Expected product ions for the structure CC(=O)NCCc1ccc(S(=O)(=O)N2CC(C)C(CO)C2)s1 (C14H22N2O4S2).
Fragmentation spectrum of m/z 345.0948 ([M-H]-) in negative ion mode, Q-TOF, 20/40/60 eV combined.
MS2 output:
112.0761 ... 26; 114.0922 ... 25; 125.0054 ... 20; 160.9732 ... 21; 172.9734 ... 56; 175.9861 ... 12; 178.0550 ... 70; 274.0577 ... 100
CCS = 170.1
